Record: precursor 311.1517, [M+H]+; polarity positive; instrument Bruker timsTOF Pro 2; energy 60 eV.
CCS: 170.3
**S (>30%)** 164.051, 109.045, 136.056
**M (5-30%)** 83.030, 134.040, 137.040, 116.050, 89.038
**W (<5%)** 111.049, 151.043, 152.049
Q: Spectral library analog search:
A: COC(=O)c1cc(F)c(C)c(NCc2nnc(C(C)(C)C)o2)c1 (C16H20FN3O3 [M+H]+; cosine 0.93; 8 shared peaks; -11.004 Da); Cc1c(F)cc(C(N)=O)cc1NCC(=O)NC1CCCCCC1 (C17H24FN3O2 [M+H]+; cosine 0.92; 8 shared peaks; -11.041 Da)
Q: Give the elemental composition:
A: C14H19FN4O3
Q: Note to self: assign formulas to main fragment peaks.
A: 164.051 C9H7FNO+, 137.040 C8H6FO+, 136.056 C8H7FN+, 134.040 C8H5FN+, 109.045 C7H6F+, 89.038 C7H5+
Q: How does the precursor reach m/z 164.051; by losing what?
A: C5H13N3O2
Q: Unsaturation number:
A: 7
Q: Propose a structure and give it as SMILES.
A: CCCNC(=O)NC(=O)CNc1cc(C(N)=O)cc(F)c1C
Q: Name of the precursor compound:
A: 3-fluoro-4-methyl-5-({2-oxo-2-[(propylcarbamoyl)amino]ethyl}amino)benzamide
